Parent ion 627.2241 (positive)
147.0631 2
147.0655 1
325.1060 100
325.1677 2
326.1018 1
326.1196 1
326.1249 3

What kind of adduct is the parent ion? [2M+Na]+
Enter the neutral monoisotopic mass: 302.1179
Suggest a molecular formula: C15H15FN4O2
Give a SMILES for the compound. O=C(Nc1nncn1C1CC1)C1CCOc2c(F)cccc21
Which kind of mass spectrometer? Bruker timsTOF Pro 2
CE: 60 eV
Collision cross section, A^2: 246.6
